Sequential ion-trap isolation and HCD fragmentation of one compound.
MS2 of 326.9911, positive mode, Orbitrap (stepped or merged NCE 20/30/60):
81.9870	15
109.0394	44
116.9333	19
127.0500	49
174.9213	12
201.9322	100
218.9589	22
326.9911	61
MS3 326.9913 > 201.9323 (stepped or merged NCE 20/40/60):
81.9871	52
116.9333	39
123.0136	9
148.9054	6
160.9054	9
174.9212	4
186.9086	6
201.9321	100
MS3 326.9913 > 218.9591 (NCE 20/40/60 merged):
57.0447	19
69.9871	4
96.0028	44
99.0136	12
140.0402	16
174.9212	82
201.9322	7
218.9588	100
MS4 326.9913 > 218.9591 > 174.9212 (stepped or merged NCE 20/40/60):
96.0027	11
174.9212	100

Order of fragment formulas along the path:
C11H12BrN4OS+ -(C5H7N3O)-> C6H5BrNS+
C11H12BrN4OS+ -(C5H4N2O)-> C6H8BrN2S+ -(CH4N2)-> C5H4BrS+
Which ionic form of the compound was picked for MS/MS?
[M+H]+
What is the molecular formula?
C11H11BrN4OS
Proposed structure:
CC(=NNC(=O)c1cc(C)[nH]n1)c1ccc(Br)s1
